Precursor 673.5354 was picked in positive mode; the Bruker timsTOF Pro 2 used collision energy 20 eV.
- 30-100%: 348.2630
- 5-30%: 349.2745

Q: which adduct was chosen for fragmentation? [2M+Na]+
What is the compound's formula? C18H35N3O2
Annotate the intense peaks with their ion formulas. 348.2630 C18H35N3NaO2+
